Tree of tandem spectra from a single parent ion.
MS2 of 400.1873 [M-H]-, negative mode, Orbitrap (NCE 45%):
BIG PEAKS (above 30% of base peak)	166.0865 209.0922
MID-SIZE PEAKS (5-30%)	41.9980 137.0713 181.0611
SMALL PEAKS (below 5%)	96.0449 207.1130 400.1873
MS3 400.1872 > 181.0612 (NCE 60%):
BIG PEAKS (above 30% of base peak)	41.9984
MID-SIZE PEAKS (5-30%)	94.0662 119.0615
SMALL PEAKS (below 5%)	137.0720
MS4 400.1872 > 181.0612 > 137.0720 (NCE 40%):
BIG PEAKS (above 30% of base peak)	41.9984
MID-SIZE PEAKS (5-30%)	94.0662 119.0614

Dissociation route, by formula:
C21H26N3O5- -(C13H17NO2)-> C8H9N2O3- -(CO2)-> C7H9N2O-
{"formula": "C21H27N3O5", "smiles": "CCOC(=O)c1c(C)[nH]c(C(=O)N2CCCC(C(=O)NCc3ccco3)C2)c1C", "name": "ETHYL 5-(3-{[(FURAN-2-YL)METHYL]CARBAMOYL}PIPERIDINE-1-CARBONYL)-2,4-DIMETHYL-1H-PYRROLE-3-CARBOXYLATE"}
